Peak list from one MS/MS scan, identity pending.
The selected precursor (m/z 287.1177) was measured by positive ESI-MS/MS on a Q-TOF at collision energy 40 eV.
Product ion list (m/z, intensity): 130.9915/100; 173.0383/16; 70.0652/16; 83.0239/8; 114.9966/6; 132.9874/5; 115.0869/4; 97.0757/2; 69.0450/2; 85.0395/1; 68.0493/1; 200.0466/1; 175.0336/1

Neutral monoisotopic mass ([M+H]+): 287.1177 - 1.0073 = 286.1104 Da
We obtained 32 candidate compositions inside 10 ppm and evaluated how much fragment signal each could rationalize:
C11H15F5N2O -0.1 ppm, 92%
C11H18N4O3S +1.6 ppm, 96%
C10H20ClFN2O4 +3.0 ppm, 87%
C9H20FN2O5P +3.6 ppm, 91%
Discriminating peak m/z 114.9966: C11H18N4O3S explains as C3H3N2OS+; C11H15F5N2O has no candidate.
The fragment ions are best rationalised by C11H18N4O3S (delta +1.6 ppm, RDBE 5).
Peak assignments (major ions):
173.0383 C6H9N2O2S+, loss of C5H10N2O
130.9915 C3H3N2O2S+, loss of C8H16N2O
115.0869 C5H11N2O+, loss of C6H8N2O2S
114.9966 C3H3N2OS+, loss of C8H16N2O2
83.0239 C3H3N2O+, loss of C8H16N2O2S
70.0652 C4H8N+, loss of C7H11N3O3S
Everything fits 2-[N-cyclopropyl-1-(propan-2-yl)-1H-pyrazole-4-sulfonamido]acetamide, C11H18N4O3S, SMILES CC(C)n1cc(S(=O)(=O)N(CC(N)=O)C2CC2)cn1.
